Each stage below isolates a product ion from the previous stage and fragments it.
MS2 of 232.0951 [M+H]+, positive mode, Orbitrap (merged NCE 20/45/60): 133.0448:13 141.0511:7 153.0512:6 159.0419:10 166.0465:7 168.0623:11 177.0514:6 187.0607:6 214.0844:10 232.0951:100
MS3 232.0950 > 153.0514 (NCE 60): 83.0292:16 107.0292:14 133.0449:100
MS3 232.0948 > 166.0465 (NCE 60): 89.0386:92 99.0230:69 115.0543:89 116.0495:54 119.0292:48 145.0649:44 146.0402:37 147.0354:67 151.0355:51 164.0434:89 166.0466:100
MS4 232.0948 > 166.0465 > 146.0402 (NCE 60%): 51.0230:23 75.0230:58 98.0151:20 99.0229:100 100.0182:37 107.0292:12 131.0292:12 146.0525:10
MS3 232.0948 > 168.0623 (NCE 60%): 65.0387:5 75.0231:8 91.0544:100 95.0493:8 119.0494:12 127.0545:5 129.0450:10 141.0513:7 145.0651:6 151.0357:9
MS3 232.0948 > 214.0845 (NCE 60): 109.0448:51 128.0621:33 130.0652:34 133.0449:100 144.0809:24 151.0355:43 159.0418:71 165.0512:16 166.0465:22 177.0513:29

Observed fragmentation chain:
C11H13F3NO+ -(C2H6FNO)-> C9H7F2+
C11H13F3NO+ -(C2H7FO)-> C9H6F2N+ -(FH)-> C9H5FN+
C11H13F3NO+ -(C2H5FO)-> C9H8F2N+
C11H13F3NO+ -(H2O)-> C11H11F3N+
FORMULA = C11H12F3NO
SMILES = FC(F)(F)c1cccc(C2CNCCO2)c1
NAME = Flumexadol
